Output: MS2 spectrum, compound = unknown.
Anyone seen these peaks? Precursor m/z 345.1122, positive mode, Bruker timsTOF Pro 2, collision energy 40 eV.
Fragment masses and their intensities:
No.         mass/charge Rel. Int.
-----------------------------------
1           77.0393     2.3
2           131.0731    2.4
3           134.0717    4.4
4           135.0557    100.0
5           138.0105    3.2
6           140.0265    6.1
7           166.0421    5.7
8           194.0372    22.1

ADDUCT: [M+H]+
NEUTRAL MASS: 344.1040
PRECURSOR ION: C17H18ClN4O2+
FRAGMENTS: 194.0372 C10H9ClNO+; 166.0421 C9H9ClN+; 140.0265 C7H7ClN+; 135.0557 C7H7N2O+; 134.0717 C7H8N3+
DIAGNOSTIC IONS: 77.0393 = phenyl
FORMULA: C17H17ClN4O2
RDBE: 11
GROUPS: amide; lactam; benzene ring; pyrazole; aryl chloride
SMILES: O=C(NC1CCN(c2cccc(Cl)c2)C1=O)c1n[nH]c2c1CCC2
